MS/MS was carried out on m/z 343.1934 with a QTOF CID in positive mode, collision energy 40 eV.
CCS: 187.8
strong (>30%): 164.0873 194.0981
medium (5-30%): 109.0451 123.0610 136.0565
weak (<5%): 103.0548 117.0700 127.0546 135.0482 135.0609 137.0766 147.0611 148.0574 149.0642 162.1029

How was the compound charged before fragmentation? [M+H]+
Formulas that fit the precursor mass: C19H23FN4O (+1.6 ppm), C18H28ClFN2O (-3.8 ppm), C18H27FO5 (+5.5 ppm), C12H20F2N10 (+6.1 ppm); 43 CHNOPSFCl formulas within 10 ppm
Molecular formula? C19H23FN4O
Structure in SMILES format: Fc1cccc(C2CN(Cc3nnc(C4CC4)n3C3CC3)CCO2)c1
